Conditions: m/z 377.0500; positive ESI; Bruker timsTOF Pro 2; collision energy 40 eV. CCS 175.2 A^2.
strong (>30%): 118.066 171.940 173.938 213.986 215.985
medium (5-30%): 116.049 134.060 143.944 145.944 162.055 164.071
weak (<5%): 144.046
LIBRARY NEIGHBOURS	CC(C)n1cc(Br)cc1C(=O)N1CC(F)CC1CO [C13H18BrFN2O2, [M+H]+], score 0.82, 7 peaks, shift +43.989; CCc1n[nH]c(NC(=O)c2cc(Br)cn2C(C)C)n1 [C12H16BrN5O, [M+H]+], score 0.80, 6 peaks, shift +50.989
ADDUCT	[M+H]+
NEUTRAL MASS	376.0423
FORMULA	C17H17BrN2O3
FRAGMENTS	213.986 C8H9BrNO+; 171.940 C5H3BrNO+; 164.071 C9H10NO2+; 162.055 C9H8NO2+; 143.944 C4H3BrN+; 134.060 C8H8NO+; 118.066 C8H8N+; 116.049 C8H6N+
SMILES	CC(C)n1cc(Br)cc1C(=O)N1CC(C(=O)O)c2ccccc21
